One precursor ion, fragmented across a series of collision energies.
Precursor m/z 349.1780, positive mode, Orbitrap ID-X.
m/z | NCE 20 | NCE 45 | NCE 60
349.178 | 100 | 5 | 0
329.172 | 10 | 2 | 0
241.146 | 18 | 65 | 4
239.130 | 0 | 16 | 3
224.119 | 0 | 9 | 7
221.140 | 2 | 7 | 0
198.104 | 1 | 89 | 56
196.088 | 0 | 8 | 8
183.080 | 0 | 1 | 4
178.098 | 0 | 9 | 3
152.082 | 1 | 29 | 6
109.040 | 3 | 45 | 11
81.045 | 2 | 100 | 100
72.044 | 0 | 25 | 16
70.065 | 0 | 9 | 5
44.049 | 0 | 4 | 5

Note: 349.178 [C16H22FN6O2+] is the top peak at low CE, replaced by 81.045 [C4H5N2+] once the energy is high.
Q: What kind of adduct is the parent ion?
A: [M+H]+
Q: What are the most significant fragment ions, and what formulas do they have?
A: 329.172 C16H21N6O2+; 81.045 C4H5N2+; 72.044 C3H6NO+
Q: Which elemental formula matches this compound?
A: C16H21FN6O2
Q: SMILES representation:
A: CC(C)c1nc(N2CCN(C(=O)Cn3cccn3)CC2)[nH]c(=O)c1F
